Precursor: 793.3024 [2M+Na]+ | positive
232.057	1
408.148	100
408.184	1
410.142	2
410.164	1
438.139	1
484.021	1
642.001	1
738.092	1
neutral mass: 385.1572
formula: C19H23N5O2S
rdbe: 11
instrument: Bruker timsTOF Pro 2
collision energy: stepped 20/40/60 eV
